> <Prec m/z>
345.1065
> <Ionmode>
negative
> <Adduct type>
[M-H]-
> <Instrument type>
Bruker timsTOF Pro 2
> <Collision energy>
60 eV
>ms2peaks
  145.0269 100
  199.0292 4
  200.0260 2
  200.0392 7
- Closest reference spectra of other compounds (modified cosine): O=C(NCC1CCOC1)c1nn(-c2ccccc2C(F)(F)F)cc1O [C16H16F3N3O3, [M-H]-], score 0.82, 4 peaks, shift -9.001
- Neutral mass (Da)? 346.1140
- Which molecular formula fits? C15H17F3N2O4
- Main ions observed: 145.0269 C7H4F3-
- Proposed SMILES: COc1cc(C(F)(F)F)ccc1C(=O)N1CC(O)C(CC(N)=O)C1
- Chemical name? rac-2-[(3R,4S)-4-hydroxy-1-[2-methoxy-4-(trifluoromethyl)benzoyl]pyrrolidin-3-yl]acetamide
